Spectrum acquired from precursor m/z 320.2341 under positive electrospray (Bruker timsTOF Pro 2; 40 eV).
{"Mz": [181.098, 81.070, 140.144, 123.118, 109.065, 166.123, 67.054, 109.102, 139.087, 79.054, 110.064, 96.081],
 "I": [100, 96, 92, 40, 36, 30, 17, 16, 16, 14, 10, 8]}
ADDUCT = [M+H]+
CANDIDATE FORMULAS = C18H29N3O2 (+2.7 ppm), C13H30ClN7 (+5.3 ppm), C15H33N3O2S (-7.9 ppm), C13H27F2N7 (-8.7 ppm); 10 CHNOPSFCl formulas within 10 ppm
FORMULA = C18H29N3O2
PRECURSOR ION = C18H30N3O2+
SMILES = Cc1noc(C)c1CCCNC(=O)N1CC(C)C2CCCCC21
